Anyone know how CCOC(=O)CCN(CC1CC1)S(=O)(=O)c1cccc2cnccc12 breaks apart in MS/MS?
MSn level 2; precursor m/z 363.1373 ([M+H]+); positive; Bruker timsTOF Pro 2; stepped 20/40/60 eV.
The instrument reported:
- '82.0655','6' C5H8N+
- '102.0470','4'
- '117.0583','3'
- '118.0656','4'
- '124.0766','4' C7H10NO+
- '128.0504','11' C9H6N+
- '129.0582','93' C9H7N+
- '145.0528','5'
- '146.0609','34'
- '170.1185','23' C9H16NO2+
- '192.0119','6' C9H6NO2S+
- '194.0279','7' C9H8NO2S+
- '221.0382','22' C10H9N2O2S+
- '281.0589','5' C12H13N2O4S+
- '309.0903','12' C14H17N2O4S+
- '363.1382','100' C18H23N2O4S+
CCS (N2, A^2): 184.4
